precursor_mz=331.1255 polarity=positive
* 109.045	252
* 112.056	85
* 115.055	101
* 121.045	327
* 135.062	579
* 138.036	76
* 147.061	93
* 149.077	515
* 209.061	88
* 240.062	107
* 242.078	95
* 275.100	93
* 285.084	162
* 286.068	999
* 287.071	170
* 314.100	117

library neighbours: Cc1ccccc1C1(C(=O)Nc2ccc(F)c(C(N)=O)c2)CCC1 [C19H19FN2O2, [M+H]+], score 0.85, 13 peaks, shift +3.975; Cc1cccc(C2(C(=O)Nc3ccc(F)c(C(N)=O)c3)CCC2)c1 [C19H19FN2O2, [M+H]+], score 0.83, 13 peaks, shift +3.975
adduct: [M+H]+
neutral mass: 330.1180
candidate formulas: C18H16F2N2O2 (+0.7 ppm), C13H17ClF2N6 (+3.3 ppm), C13H25ClFO4P (+5.8 ppm), C24H14N2 (+7.6 ppm), C17H24Cl2O2 (+8.7 ppm); 66 CHNOPSFCl formulas within 10 ppm
formula: C18H16F2N2O2
fragments: 286.068 C16H10F2NO2+, 285.084 C16H11F2N2O+, 121.045 C8H6F+
smiles: NC(=O)c1cc(NC(=O)C2(c3cccc(F)c3)CCC2)ccc1F
instrument: Bruker timsTOF Pro 2
collision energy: 40 eV
ccs: 181.8
